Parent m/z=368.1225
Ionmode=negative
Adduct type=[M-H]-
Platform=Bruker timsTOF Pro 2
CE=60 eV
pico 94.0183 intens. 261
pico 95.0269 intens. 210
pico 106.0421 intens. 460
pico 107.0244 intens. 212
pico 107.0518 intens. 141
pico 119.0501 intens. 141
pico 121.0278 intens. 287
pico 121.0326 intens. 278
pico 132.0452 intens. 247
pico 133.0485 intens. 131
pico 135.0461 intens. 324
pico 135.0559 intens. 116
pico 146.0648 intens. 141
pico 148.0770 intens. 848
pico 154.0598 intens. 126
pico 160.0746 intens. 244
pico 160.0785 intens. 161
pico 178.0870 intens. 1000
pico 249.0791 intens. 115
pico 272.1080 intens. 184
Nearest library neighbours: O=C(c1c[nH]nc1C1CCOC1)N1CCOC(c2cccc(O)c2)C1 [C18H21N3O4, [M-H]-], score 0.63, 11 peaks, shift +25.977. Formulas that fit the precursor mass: C17H18F3N3O3 (-0.7 ppm), C13H24ClN3O7 (-1.4 ppm), C14H25ClFN3O3S (+2.3 ppm), C11H23ClF3N3O5 (+5.3 ppm); 96 CHNOPSFCl formulas within 10 ppm. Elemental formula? C17H18F3N3O3. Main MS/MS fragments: 178.0870 C10H12NO2-, 148.0770 C9H10NO-, 132.0452 C8H6NO-. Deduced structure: O=C(c1cnn(CCC(F)(F)F)c1)N1CCOC(c2cccc(O)c2)C1.
